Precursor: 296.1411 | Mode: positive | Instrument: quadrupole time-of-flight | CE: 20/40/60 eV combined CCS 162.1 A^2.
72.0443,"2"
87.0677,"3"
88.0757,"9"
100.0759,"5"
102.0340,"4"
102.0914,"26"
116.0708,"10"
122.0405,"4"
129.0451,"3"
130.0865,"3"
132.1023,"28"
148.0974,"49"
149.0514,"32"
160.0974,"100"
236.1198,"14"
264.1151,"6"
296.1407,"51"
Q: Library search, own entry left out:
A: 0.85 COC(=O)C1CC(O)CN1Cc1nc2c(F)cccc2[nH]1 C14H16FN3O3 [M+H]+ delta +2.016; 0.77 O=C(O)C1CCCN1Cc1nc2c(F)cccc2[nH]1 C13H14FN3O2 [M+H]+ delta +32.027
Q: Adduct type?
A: [M+H]+
Q: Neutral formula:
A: C14H18FN3O3
Q: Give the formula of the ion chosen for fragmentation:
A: C14H19FN3O3+
Q: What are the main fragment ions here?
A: 160.0974 C7H14NO3+, 149.0514 C8H6FN2+, 148.0974 C6H14NO3+, 132.1023 C6H14NO2+, 102.0914 C5H12NO+
Q: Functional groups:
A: ester; methoxy; tertiary amine; benzene ring; imidazole; aryl fluoride
Q: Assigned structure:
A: COCCN(CC(=O)OC)Cc1nc2c(F)cccc2[nH]1
